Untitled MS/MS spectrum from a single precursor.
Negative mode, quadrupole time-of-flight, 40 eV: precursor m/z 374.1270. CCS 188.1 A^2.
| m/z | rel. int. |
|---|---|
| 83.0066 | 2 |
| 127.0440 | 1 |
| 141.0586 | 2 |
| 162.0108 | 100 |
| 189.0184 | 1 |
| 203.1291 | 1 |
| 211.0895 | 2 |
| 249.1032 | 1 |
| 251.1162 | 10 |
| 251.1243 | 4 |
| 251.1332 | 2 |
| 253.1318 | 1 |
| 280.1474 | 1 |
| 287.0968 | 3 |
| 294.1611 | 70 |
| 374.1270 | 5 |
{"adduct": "[M-H]-", "neutral_mass": "375.1350", "precursor_ion": "C19H21ClN3O3-", "fragments": "294.1611 C18H20N3O-; 162.0108 C9H5ClN-", "formula": "C19H22ClN3O3", "rdbe": "10", "groups": "carboxylic acid; amide; tertiary amine; benzene ring; pyridine; aryl chloride", "smiles": "CN(CC(=O)O)C1CCCN(C(=O)c2ccc(Cl)c3cccnc23)CC1", "name": "2-{[1-(5-chloroquinoline-8-carbonyl)azepan-4-yl](methyl)amino}acetic acid"}
